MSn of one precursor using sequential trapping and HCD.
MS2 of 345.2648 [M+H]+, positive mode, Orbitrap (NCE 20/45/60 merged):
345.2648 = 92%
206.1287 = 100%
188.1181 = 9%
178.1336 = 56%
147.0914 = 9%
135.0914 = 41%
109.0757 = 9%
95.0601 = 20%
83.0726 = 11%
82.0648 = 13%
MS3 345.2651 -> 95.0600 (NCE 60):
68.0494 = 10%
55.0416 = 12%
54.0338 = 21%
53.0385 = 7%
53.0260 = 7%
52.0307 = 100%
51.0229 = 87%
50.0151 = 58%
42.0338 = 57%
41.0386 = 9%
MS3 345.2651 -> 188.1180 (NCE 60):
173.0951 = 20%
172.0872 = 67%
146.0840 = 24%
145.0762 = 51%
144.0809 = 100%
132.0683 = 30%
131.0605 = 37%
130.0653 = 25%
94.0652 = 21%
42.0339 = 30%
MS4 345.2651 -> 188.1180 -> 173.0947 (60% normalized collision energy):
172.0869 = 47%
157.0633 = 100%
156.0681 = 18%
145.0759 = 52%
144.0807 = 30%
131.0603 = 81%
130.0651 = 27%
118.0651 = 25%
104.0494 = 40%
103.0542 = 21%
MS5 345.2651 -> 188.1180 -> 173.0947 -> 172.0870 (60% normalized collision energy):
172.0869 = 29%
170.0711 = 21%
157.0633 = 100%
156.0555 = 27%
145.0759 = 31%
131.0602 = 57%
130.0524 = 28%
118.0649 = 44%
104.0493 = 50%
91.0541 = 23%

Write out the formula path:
C20H33N4O+ -(C15H26N2O)-> C5H7N2+
C20H33N4O+ -(C9H19NO)-> C11H14N3+ -(CH3)-> C10H11N3+ -(H)-> C10H10N3+
Question: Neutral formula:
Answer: C20H32N4O
Question: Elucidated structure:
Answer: CN1CCC(C(=O)NCC2CCC3(CC2)CC3)C(c2ccnn2C)C1
